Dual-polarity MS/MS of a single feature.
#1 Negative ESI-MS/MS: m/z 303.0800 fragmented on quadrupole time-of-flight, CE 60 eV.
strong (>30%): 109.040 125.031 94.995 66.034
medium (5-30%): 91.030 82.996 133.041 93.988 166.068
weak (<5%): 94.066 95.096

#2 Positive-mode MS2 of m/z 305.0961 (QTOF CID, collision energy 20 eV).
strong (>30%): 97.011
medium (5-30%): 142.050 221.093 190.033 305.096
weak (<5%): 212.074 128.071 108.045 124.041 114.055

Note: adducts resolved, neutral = 304.0873 from 303.0800 as [M-H]-, 304.0888 from 305.0961 as [M+H]+.
1. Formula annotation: C15H16N2O3S
2. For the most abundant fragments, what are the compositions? from the [M-H]- precursor, 109.040 C5H5N2O-; 94.995 C5H3S-; 91.030 C5H3N2-; 82.996 C4H3S-; 66.034 C4H4N-
3. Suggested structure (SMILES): O=C(O)C1CCN(C(=O)c2cccn2Cc2cccs2)C1
